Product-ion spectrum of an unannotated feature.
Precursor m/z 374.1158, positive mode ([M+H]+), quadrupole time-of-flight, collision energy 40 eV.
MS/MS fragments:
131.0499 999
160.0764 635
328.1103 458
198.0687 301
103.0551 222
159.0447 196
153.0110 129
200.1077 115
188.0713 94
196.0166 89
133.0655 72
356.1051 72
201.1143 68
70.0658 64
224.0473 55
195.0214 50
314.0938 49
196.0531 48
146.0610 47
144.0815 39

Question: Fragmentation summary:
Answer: 328.1103 C19H19ClNO2+; 200.1077 C13H14NO+; 198.0687 C10H13ClNO+; 160.0764 C10H10NO+; 159.0447 C10H7O2+; 153.0110 C8H6ClO+; 131.0499 C9H7O+; 103.0551 C8H7+
Question: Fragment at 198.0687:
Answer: C10H13ClNO+
Question: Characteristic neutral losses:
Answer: CH2O2 (formic acid (or H2O + CO)) to 328.1103
Question: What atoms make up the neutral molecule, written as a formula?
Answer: C20H20ClNO4
Question: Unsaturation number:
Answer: 11
Question: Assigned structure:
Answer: O=C(O)c1ccccc1CCC(=O)N1CCC(Oc2ccccc2Cl)C1
